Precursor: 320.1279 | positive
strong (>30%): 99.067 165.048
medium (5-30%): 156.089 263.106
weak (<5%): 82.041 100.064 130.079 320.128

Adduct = [M+H]+
Formula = C15H18ClN5O
Smiles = CNC(=O)NCc1cn(C2CCCc3ccc(Cl)cc32)nn1
Name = 1-({1-[(1S)-7-chloro-1,2,3,4-tetrahydronaphthalen-1-yl]-1H-1,2,3-triazol-4-yl}methyl)-3-methylurea
Instrument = Bruker timsTOF Pro 2
Collision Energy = 20 eV
Ccs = 177.1
